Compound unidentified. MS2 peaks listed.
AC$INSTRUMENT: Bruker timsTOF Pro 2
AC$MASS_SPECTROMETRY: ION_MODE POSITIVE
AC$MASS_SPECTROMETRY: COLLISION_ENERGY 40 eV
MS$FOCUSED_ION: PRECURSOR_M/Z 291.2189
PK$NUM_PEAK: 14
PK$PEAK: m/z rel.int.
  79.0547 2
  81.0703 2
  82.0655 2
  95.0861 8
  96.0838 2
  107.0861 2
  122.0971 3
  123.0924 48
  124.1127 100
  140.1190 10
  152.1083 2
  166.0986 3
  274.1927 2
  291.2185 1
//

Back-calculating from [M+H]+, 291.2189 - 1.0073 yields a neutral mass of 290.2116 Da.
8 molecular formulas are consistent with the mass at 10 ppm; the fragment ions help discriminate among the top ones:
C13H27FN4O2 -0.6 ppm, 66%
C14H31N2O2P -2.4 ppm, 61%
C16H26N4O +3.3 ppm, 99%
C13H30N4OS -8.3 ppm, 66%
C9H23FN10 +8.6 ppm, 97%
Although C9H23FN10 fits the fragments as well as C16H26N4O does, the formula is C16H26N4O (+3.3 ppm, RDBE 6).
The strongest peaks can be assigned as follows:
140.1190 C7H14N3+, loss of C9H13NO
124.1127 C8H14N+, loss of C8H13N3O
123.0924 C7H11N2+, loss of C9H16N2O
122.0971 C8H12N+, loss of C8H15N3O
95.0861 C7H11+, loss of C9H16N4O
Substructures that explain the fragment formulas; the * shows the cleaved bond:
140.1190 *NCCc1cc(C)n(C)n1
124.1127 *C12CCCCC1NCC2
123.0924 *CCc1cc(C)n(C)n1
122.0971 *C12CCCCC1NCC2
Name: rac-(3aR,7aS)-N-[2-(1,5-dimethyl-1H-pyrazol-3-yl)ethyl]-octahydro-1H-indole-3a-carboxamide; Formula: C16H26N4O; SMILES: c1(CCNC(=O)C23CCCCC2NCC3)cc(C)n(C)n1
